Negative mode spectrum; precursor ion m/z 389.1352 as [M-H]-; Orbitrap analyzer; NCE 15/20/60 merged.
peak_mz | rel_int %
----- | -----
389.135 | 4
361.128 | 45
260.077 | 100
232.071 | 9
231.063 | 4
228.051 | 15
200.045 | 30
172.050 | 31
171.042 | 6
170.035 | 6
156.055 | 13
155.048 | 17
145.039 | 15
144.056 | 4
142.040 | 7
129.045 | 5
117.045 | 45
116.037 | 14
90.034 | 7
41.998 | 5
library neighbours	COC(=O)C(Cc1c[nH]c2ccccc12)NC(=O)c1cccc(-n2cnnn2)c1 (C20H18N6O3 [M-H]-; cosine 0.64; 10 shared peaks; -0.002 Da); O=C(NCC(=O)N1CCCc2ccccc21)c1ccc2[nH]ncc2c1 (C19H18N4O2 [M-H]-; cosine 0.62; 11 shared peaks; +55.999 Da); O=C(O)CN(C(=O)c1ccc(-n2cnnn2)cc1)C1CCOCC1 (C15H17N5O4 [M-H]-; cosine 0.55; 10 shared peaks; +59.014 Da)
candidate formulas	C13H29ClFN4O2PS (+0.9 ppm), C12H25ClF2N6O2S (+2.2 ppm), C11H25F2N6O3PS (+2.6 ppm), C20H18N6O3 (-4.0 ppm), C20H23F5S (-4.1 ppm); 71 CHNOPSFCl formulas within 5 ppm
formula	C20H18N6O3
precursor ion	C20H17N6O3-
fragments	260.077 C11H10N5O3-, 228.051 C10H6N5O2-, 90.034 C6H4N-
class	Benzenoids > Benzene and substituted derivatives
smiles	COC(=O)C(Cc1c[nH]c2ccccc12)NC(=O)c1ccc(-n2cnnn2)cc1
